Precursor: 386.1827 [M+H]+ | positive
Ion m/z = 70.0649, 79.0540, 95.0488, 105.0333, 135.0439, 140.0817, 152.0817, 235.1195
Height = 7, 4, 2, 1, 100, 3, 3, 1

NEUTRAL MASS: 385.1750
FORMULA: C19H23N5O4
FRAGMENTS: 135.0439 C8H7O2+; 79.0540 C6H7+; 70.0649 C4H8N+
DIAGNOSTIC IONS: 135.0439 = methylenedioxybenzyl or methoxybenzoyl, 70.0649 = pyrrolinium (proline/pyrrolidine immonium)
RDBE: 11
SMILES: CN(C)c1cncc(OC2CCN(C(=O)NCc3ccc4c(c3)OCO4)C2)n1
INSTRUMENT: Orbitrap ID-X
COLLISION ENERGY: NCE 60%
